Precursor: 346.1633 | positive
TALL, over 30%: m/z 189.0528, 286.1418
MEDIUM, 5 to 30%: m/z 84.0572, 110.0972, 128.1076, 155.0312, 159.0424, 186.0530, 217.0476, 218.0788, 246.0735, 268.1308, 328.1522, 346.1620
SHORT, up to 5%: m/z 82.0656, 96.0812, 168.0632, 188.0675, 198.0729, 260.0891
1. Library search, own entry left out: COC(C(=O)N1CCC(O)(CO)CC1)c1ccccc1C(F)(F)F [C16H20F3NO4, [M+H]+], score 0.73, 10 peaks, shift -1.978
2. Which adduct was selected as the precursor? [M+H]+
3. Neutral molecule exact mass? 345.1552
4. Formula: C17H22F3NO3
5. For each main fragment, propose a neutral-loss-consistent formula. 286.1418 C15H19F3NO+; 268.1308 C15H17F3N+; 218.0788 C10H11F3NO+; 217.0476 C10H8F3O2+; 189.0528 C9H8F3O+; 186.0530 C9H7F3N+; 159.0424 C8H6F3+; 110.0972 C7H12N+
6. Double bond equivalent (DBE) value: 6
7. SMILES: COC(=O)C(c1ccccc1C(F)(F)F)N1CCC(C(C)O)CC1
8. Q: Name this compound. methyl 2-[4-(1-hydroxyethyl)piperidin-1-yl]-2-[2-(trifluoromethyl)phenyl]acetate
9. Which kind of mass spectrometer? Bruker timsTOF Pro 2
10. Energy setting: 40 eV
11. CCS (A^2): 172.2
